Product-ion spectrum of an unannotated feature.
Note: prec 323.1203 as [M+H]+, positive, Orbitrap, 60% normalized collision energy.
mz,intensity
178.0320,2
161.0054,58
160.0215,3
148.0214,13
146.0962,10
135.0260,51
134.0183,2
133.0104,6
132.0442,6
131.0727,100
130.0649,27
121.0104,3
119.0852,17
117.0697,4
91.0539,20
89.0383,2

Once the [M+H]+ adduct is accounted for, M = 323.1203 - 1.0073 = 322.1130 Da.
Of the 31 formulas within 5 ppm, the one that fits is C19H18N2OS (-3.0 ppm, RDBE 12).
Given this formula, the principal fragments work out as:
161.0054 C9H5OS+, loss of C10H14N2
148.0214 C8H6NS+, loss of C11H13NO
135.0260 C8H7S+, loss of C11H12N2O
131.0727 C9H9N+, loss of C10H10NOS
130.0649 C9H8N+, loss of C10H11NOS
119.0852 C9H11+, loss of C10H8N2OS
91.0539 C7H7+, loss of C12H12N2OS; benzyl/tropylium
Here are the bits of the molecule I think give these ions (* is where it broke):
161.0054 *C(=O)c1csc2ccccc12
135.0260 *c1csc2ccccc12
119.0852 *c1c(C)cc(C)cc1C
The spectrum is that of N'-(mesitylmethylene)-1-benzothiophene-3-carbohydrazide, C19H18N2OS, SMILES Cc1cc(C)c(C=NNC(=O)c2csc3ccccc23)c(C)c1.
Be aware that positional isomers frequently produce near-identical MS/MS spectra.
